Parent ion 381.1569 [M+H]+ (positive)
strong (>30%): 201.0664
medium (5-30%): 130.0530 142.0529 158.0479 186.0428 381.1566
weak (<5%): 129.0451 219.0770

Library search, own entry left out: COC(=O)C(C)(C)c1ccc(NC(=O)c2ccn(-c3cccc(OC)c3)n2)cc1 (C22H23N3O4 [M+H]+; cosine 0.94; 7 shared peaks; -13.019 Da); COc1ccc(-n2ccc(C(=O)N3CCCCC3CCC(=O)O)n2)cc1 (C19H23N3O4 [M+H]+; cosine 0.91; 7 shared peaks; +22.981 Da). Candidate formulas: C13H26ClN6O3P (+1.0 ppm), C17H27ClF2N2OS (-1.2 ppm), C10H27ClFN6O4P (-2.0 ppm), C20H20N4O4 (+3.1 ppm), C22H27Cl2F (+5.9 ppm); 106 CHNOPSFCl formulas within 10 ppm. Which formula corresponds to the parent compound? C20H20N4O4. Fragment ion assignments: 201.0664 C11H9N2O2+; 186.0428 C10H6N2O2+; 158.0479 C9H6N2O+; 142.0529 C9H6N2+; 130.0530 C8H6N2+. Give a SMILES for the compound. COC(=O)N(C)c1ccc(NC(=O)c2ccn(-c3cccc(OC)c3)n2)cc1. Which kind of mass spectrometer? Bruker timsTOF Pro 2. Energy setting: 20/40/60 eV combined. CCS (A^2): 203.0.
